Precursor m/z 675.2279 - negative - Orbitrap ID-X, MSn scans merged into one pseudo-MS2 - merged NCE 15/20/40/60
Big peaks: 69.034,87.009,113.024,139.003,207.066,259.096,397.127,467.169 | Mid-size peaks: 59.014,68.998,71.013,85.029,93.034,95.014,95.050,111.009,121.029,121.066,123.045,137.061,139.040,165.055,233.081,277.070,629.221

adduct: [M+HCOO]-
formula: C32H38O13
fragments: 467.169 C26H27O8-, 397.127 C22H21O7-, 259.096 C15H15O4-, 207.066 C11H11O4-, 139.003 C6H3O4-, 113.024 C5H5O3-, 87.009 C3H3O3-, 69.034 C4H5O-
diagnostic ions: 113.024 = hexuronic-acid or hexose ring fragment, 59.014 = acetate or sugar cross-ring ion
np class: Terpenoids; Monoterpenoids
smiles: CC=C1C(OC2OC(CO)C(O)C(O)C2O)OC=C(C(=O)OCCc2ccc(O)cc2)C1CC(=O)OCCc1ccc(O)cc1
main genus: Fraxinus
